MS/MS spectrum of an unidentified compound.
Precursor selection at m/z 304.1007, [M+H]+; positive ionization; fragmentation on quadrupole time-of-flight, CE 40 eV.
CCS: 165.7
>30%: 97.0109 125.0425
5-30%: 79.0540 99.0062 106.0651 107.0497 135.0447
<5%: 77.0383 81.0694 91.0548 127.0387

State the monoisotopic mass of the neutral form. 303.0929. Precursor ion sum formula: C16H18NO3S+. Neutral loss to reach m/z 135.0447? C8H11NOS. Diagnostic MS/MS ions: 91.0548 = benzyl/tropylium. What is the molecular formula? C16H17NO3S. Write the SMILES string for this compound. CC(Cc1cccs1)C(=O)NC(C(=O)O)c1ccccc1.
